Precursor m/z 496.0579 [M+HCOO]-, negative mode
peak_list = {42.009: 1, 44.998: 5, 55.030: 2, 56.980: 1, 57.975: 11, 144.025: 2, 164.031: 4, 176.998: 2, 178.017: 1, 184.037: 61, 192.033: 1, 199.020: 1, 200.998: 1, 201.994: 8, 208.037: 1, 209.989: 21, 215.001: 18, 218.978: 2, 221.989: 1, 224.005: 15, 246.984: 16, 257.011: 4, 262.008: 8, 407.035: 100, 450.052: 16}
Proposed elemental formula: C18H13ClF3N7S
Notes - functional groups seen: thioether, benzene ring, trifluoromethyl, aryl chloride
Give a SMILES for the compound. Cn1c(SCc2nnnn2-c2ccc(C(F)(F)F)cc2)nnc1-c1ccccc1Cl
MS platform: Orbitrap ID-X
Collision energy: merged NCE 15/20/60
